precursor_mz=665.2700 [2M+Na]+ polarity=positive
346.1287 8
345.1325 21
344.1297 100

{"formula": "C17H23NO3S", "fragments": "344.1297 C17H23NNaO3S+", "instrument": "Bruker timsTOF Pro 2", "collision_energy": "stepped 20/40/60 eV", "ccs": "272.6"}
